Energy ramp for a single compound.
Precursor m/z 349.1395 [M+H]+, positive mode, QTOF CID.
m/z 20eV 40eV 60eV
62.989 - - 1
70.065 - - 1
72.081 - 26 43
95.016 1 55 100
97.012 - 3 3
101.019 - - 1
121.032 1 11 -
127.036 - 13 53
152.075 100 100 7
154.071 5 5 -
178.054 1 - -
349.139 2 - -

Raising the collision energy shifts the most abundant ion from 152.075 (C5H14NO2S+) to 95.016 (C2H7O2S+).
fragments	152.075 C5H14NO2S+, 127.036 C7H5F2+, 121.032 C4H9O2S+, 95.016 C2H7O2S+, 72.081 C4H10N+
formula	C15H22F2N2O3S
smiles	CC(CNC(=O)N(C)C(C)CS(C)(=O)=O)c1ccc(F)c(F)c1
